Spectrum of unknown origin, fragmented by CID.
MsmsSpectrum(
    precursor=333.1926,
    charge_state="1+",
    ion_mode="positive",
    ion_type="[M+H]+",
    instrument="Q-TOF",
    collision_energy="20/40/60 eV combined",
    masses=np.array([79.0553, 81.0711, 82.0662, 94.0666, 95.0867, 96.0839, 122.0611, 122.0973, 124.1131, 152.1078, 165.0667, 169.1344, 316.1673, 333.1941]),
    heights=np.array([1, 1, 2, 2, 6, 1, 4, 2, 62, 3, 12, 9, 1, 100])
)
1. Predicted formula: C17H24N4O3
2. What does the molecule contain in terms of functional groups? amide, secondary amine, pyrrolidine, pyrimidine
3. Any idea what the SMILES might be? C(=O)(NCc1cn(C2CC2)c(=O)[nH]c1=O)C12CCCCC1NCC2
